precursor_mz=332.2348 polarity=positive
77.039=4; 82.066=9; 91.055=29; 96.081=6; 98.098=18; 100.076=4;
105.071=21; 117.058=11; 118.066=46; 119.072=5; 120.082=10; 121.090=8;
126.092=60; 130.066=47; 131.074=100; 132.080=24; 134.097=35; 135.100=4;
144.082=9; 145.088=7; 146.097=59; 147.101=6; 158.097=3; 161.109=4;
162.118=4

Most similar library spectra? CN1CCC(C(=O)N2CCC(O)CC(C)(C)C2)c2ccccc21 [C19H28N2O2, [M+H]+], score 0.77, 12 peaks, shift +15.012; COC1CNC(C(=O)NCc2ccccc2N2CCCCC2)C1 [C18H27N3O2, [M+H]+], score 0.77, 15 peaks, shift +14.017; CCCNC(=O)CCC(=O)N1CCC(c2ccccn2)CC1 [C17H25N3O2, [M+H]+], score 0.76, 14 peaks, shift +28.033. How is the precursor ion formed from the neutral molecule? [M+H]+. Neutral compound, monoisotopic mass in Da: 331.2260. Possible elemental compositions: C12H29N9S (+2.6 ppm), C19H29N3O2 (+4.7 ppm), C16H33N3O2S (-5.5 ppm), C14H30ClN7 (+7.3 ppm), C11H28F3N7O (-9.7 ppm); 14 CHNOPSFCl formulas within 10 ppm. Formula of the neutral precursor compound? C19H29N3O2. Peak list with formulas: 146.097 C10H12N+; 131.074 C9H9N+; 126.092 C7H12NO+. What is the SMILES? CN1CCN(C(=O)CCCCN2CCOCC2)Cc2ccccc21. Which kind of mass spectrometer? Bruker timsTOF Pro 2. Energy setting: 60 eV. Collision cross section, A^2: 180.5.
